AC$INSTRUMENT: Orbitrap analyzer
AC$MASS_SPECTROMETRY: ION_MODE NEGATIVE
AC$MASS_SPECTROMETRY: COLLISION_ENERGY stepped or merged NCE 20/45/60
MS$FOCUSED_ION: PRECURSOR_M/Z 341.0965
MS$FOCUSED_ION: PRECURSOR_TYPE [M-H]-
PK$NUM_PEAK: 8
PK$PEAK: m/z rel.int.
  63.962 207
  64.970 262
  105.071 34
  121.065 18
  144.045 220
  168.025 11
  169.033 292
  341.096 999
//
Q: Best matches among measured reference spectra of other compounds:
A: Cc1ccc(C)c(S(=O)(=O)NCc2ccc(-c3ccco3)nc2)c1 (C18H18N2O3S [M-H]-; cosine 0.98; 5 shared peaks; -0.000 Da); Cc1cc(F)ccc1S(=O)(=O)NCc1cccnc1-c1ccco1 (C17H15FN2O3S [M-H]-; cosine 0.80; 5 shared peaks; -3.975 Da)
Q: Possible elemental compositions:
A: C18H18N2O3S (-0.1 ppm), C18H15F5O (-1.5 ppm), C15H16F2N2O5 (+3.1 ppm), C12H21Cl2FN4O2 (+3.6 ppm); 46 CHNOPSFCl formulas within 5 ppm
Q: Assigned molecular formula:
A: C18H18N2O3S
Q: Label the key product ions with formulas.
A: 169.033 C8H9O2S-, 144.045 C9H6NO-, 105.071 C8H9-, 64.970 HO2S-, 63.962 O2S-
Q: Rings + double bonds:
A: 11
Q: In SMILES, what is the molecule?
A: c1c(S(=O)(=O)NCc2cncc(-c3ccco3)c2)ccc(C)c1C
